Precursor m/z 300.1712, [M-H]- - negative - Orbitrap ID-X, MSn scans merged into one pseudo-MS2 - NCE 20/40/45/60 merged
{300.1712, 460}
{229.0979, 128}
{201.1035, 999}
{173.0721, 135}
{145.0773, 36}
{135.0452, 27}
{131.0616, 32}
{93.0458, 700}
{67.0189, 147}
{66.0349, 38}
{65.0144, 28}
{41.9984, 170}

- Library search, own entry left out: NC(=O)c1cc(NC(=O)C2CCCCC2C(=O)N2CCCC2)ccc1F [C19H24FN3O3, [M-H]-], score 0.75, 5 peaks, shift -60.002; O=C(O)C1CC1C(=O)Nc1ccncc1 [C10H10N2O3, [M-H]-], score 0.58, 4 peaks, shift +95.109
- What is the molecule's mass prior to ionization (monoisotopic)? 301.1790
- Formula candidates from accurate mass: C17H23N3O2 (-1.8 ppm), C12H23F4N3O (+2.5 ppm), C10H23N9S (-4.1 ppm); 9 CHNOPSFCl formulas within 5 ppm
- Proposed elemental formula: C17H23N3O2
- Substructure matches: amide, pyridine, pyrrolidine
- Proposed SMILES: O=C(Nc1ccncc1)C1CCCCC1C(=O)N1CCCC1
